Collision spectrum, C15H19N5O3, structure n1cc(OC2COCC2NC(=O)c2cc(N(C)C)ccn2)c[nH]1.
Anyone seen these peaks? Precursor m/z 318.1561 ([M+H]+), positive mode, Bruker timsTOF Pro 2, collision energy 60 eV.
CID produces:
121.076   100;
149.108   51;
122.084   46;
106.053   45;
79.042   29;
94.065   25;
95.063   15;
93.058   14;
80.050   14;
148.088   13;
105.045   11;
133.076   11;
81.058   10;
107.061   10;
92.050   10;
104.050   7
Collision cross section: 174.9
